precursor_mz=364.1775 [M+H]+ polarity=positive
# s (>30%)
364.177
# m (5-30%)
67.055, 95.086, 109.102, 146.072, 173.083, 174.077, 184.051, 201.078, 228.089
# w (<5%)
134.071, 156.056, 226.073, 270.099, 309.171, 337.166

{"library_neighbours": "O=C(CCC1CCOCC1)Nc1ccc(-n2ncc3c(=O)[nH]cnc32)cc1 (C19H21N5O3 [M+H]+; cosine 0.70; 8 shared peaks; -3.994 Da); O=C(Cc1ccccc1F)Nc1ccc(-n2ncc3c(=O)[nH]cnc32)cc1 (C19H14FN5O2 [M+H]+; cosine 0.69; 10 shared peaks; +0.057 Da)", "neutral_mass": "363.1695", "candidate_formulas": "C20H21N5O2 (+1.9 ppm), C14H28F3NO4S (+3.1 ppm), C15H21F4N5O (+5.5 ppm); 57 CHNOPSFCl formulas within 10 ppm", "formula": "C20H21N5O2", "precursor_ion": "C20H22N5O2+", "smiles": "c1cc(NC(=O)CC2CC3CCC2C3)ccc1-n1ncc2c(=O)[nH]cnc21", "instrument": "Bruker timsTOF Pro 2", "collision_energy": "stepped 20/40/60 eV", "ccs": "201.6"}
